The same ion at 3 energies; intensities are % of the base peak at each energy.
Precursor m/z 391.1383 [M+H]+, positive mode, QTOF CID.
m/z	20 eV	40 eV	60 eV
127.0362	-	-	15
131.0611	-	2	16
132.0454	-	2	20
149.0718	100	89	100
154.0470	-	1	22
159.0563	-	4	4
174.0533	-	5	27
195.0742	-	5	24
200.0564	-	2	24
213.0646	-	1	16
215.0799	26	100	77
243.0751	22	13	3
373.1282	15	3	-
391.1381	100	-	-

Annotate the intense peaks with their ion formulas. 373.1282 C19H16F3N4O+, 243.0751 C11H10F3N2O+, 215.0799 C10H10F3N2+, 213.0646 C10H8F3N2+, 200.0564 C9H7F3N2+, 174.0533 C8H7F3N+. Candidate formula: C19H17F3N4O2. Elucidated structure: Cc1nc2c(c(C(F)(F)F)n1)CC(C(=O)Nc1cccc3c1C(=O)NC3)CC2.
